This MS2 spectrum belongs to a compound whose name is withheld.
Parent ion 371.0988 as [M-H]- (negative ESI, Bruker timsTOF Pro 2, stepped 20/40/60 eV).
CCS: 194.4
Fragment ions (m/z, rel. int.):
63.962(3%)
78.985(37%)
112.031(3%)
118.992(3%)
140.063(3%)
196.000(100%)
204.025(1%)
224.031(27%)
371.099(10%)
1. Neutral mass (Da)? 372.1068
2. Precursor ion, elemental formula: C15H17F2N4O3S-
3. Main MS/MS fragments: 224.031 C6H8F2N3O2S-, 196.000 C4H4F2N3O2S-, 78.985 CH3O2S-
4. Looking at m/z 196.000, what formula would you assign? C4H4F2N3O2S-
5. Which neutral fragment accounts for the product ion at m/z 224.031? C9H9NO
6. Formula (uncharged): C15H18F2N4O3S
7. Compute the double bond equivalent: 8
8. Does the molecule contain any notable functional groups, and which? amide; sulfone; benzene ring
9. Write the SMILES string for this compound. Cc1ccc(NC(=O)C(C)n2nc(C(F)F)c(S(C)(=O)=O)n2)c(C)c1
